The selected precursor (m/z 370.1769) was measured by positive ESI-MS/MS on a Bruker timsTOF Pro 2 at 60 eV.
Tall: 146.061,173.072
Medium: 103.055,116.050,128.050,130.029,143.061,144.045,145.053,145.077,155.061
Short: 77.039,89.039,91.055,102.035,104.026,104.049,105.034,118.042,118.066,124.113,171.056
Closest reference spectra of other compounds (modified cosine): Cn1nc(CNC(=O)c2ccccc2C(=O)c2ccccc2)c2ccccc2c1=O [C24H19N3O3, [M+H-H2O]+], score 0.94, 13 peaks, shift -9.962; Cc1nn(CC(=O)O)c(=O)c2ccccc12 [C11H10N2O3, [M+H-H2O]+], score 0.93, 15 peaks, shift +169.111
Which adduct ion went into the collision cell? [M+H]+
Calc. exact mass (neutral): 369.1689
Formulas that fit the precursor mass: C13H29ClN5O3P (-0.1 ppm), C20H23N3O4 (+2.1 ppm), C16H29ClFNO5 (-6.0 ppm); 66 CHNOPSFCl formulas within 10 ppm
So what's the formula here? C20H23N3O4
Neutral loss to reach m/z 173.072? C10H15NO3
Groups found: carboxylic acid; amide; benzene ring; pyrrolidine
Candidate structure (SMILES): Cc1nn(CC(=O)N2C(C(=O)O)CC3CCCCC32)c(=O)c2ccccc12
